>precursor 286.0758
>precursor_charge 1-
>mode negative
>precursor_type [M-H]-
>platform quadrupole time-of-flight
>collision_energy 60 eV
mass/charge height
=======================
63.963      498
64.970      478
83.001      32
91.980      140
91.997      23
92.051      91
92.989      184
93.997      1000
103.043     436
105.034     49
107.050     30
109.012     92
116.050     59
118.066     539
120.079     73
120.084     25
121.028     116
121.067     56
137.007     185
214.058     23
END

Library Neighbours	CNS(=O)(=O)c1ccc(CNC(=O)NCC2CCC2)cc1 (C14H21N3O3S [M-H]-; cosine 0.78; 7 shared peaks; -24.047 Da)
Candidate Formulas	C12H17NO5S (+1.2 ppm), C15H14ClN3O (+1.9 ppm), C13H13N5OS (-3.5 ppm), C13H18FNOS2 (+5.9 ppm), C8H17NO10 (-7.6 ppm); 37 CHNOPSFCl formulas within 10 ppm
Formula	C12H17NO5S
Fragments	93.997 CH4NO2S-, 64.970 HO2S-, 63.963 O2S-
Smiles	COCc1ccc(S(=O)(=O)N(C)CCC(=O)O)cc1
Name	3-[N-methyl-4-(methoxymethyl)benzenesulfonamido]propanoic acid
